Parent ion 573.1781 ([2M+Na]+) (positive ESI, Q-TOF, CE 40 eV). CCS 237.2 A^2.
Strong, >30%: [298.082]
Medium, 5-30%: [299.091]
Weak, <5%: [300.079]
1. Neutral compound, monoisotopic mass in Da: 275.0940
2. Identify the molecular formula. C10H17N3O4S
